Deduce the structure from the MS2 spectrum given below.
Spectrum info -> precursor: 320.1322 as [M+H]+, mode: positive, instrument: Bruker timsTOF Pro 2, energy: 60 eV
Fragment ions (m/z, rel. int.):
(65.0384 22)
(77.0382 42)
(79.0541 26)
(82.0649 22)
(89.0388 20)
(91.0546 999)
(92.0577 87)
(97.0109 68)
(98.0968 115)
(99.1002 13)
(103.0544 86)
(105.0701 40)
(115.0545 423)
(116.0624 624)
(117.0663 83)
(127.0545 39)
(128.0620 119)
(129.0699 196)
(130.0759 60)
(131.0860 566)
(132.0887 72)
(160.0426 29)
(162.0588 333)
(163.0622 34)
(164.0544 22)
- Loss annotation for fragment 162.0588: C11H10O
- Can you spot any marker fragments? 91.0546 = benzyl/tropylium; 77.0382 = phenyl
- Candidate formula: C17H21NO3S
- IHD? 8
- Groups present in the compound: amide; benzene ring; pyrrolidine
- Inferred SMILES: O=C(Cc1cccc(C2CC2)c1)N1CC2CS(=O)(=O)CC2C1
